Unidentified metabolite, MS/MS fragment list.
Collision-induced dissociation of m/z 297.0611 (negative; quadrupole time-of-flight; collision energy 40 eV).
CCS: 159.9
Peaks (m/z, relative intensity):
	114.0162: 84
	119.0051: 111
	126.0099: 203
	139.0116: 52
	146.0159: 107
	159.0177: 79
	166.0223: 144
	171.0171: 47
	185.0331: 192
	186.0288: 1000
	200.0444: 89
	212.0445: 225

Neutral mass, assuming [M-H]-: 297.0611 + 1.0073 = 298.0684 Da.
Accurate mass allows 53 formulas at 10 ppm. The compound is C12H9F3N4O2 (+2.1 ppm, 9 rings plus double bonds).
Explained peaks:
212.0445 C9H5F3N3-, loss of C3H3NO2
200.0444 C8H5F3N3-, loss of C4H3NO2
186.0288 C7H3F3N3-, loss of C5H5NO2
185.0331 C8H4F3N2-, loss of C4H4N2O2
166.0223 C7H2F2N3-, loss of C5H6FNO2
159.0177 C6H2F3N2-, loss of C6H6N2O2
146.0159 C7HFN3-, loss of C5H7F2NO2
These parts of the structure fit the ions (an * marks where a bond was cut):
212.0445 *CC(*)Nc1ccc(C(F)(F)F)c(C#N)n1
200.0444 *C(*)Nc1ccc(C(F)(F)F)c(C#N)n1
186.0288 *Nc1ccc(C(F)(F)F)c(C#N)n1
159.0177 *Nc1ccc(C(F)(F)F)c(*)n1
Conclusion: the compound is CN1C(=O)CC(Nc2ccc(C(F)(F)F)c(C#N)n2)C1=O, formula C12H9F3N4O2.
Closely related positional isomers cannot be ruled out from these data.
